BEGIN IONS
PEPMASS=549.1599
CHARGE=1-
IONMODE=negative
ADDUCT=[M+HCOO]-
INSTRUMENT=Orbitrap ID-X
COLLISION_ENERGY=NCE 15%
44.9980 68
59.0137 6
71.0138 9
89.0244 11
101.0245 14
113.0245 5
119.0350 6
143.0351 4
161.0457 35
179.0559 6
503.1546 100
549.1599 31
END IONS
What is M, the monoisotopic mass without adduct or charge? 504.1632. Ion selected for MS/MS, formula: C26H29O13-. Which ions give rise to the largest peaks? 503.1546 C25H27O11-; 161.0457 C6H9O5-; 44.9980 CHO2-. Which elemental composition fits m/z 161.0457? C6H9O5-. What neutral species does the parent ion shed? CH2O2 (formic acid from the adduct) to 503.1546. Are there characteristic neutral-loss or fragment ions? 113.0245 = hexuronic-acid or hexose ring fragment; 59.0137 = acetate or sugar cross-ring ion. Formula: C25H28O11. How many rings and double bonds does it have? 12. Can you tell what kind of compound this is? 2-arylbenzofuran flavonoids. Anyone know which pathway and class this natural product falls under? Shikimates and Phenylpropanoids > Lignans > Neolignans. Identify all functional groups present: alcohol, methoxy, glycoside, benzene ring, furan. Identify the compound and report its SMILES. COc1cc(C(O)CCOC2OC(CO)C(O)C(O)C2O)cc2cc(-c3ccc4c(c3)OCO4)oc12. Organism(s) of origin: Styrax obassis.
